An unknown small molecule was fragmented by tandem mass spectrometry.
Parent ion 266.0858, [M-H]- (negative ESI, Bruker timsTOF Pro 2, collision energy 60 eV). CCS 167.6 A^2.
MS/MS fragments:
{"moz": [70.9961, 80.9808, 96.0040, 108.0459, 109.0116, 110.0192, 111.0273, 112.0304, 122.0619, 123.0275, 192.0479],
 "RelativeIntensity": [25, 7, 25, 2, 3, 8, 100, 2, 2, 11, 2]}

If [M-H]- is correct, the neutral compound is 266.0858 + 1.0073 = 267.0931 Da.
How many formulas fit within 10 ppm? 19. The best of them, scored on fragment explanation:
C13H17NO3S +0.6 ppm, 99%
C10H18FNO4S -3.7 ppm, 98%
C7H18N5O2PS +4.5 ppm, 100%
Explained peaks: C13H17NO3S ties C7H18N5O2PS. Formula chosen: C13H17NO3S (+0.6 ppm, RDBE 6).
Fragment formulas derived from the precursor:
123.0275 C7H7S-, loss of C6H9NO3
111.0273 C6H7S-, loss of C7H9NO3
110.0192 C6H6S-, loss of C7H10NO3
96.0040 C5H4S-, loss of C8H12NO3
Annotated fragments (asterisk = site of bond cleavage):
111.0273 *c1cc(C)c(C)s1
110.0192 *c1cc(C)c(C)s1
Solution: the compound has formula C13H17NO3S and SMILES Cc1cc(C(=O)N2CCCCC2C(=O)O)sc1C.
